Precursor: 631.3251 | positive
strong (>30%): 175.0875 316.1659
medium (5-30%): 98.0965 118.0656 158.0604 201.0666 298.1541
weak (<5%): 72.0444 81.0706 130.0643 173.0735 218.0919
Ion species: [2M+H]+
Which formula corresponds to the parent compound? C17H21N3O3
Groups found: alcohol; urea; benzene ring
Identify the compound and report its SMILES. O=C(NCc1cc(-c2ccccc2)no1)NC1CCC(O)CC1
Instrument: Bruker timsTOF Pro 2
Which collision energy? 20/40/60 eV combined
Collision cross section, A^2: 260.0
